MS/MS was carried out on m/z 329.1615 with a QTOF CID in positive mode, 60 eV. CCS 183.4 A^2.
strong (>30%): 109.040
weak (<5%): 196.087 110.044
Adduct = [M+H]+
Formula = C17H20N4O3
Groups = amide; benzene ring; morpholine; pyrazole
Name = 1-methyl-N-[2-methyl-3-(morpholine-4-carbonyl)phenyl]-1H-pyrazole-3-carboxamide
Smiles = Cc1c(NC(=O)c2ccn(C)n2)cccc1C(=O)N1CCOCC1
